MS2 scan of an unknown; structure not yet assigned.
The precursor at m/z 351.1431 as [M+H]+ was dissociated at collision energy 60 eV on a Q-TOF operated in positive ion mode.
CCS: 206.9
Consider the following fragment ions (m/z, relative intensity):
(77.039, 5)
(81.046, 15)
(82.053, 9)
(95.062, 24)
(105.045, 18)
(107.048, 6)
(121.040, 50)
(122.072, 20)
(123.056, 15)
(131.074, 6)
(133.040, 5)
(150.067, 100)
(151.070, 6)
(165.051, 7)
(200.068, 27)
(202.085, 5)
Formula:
C17H17F3N4O
Please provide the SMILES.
c1(C(F)(F)F)ccc2c(c1)CCN(C(=O)c1[nH]nc3c1CNCC3)C2
